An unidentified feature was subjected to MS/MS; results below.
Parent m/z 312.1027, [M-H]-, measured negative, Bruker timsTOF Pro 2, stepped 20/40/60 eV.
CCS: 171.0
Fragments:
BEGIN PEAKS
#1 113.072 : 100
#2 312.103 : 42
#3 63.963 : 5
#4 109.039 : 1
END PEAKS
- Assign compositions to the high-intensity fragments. 113.072 C5H9N2O-, 63.963 O2S-
- Based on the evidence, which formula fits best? C13H19N3O4S
- rdbe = 6
- Which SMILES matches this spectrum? O=C1CCC(CNS(=O)(=O)N2CCCC2c2ccco2)N1
